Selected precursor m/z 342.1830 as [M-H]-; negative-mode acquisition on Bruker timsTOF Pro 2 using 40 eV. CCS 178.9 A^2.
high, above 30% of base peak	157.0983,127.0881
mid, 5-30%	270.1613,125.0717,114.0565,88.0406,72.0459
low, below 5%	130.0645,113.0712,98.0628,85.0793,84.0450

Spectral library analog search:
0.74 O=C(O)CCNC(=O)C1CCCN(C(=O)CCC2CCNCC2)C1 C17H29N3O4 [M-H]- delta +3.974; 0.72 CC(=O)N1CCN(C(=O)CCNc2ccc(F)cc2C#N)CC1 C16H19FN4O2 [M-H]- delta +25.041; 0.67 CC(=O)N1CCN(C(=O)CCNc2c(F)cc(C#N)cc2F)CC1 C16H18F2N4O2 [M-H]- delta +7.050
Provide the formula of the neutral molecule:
C19H25N3O3
List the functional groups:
amide; alcohol; benzene ring; indole; piperazine
Write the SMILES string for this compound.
Cc1ccc2[nH]cc(CCC(=O)N3CCN(C(=O)C(C)O)CC3)c2c1
